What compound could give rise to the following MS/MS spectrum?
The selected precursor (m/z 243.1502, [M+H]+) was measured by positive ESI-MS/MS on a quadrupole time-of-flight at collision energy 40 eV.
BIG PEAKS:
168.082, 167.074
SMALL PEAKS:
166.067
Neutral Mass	242.1419
Precursor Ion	C15H19N2O+
Fragments	168.082 C12H10N+, 167.074 C12H9N+
Formula	C15H18N2O
Groups	alcohol, secondary amine, benzene ring, pyridine
Smiles	OCCCNC(c1ccccc1)c1ccccn1
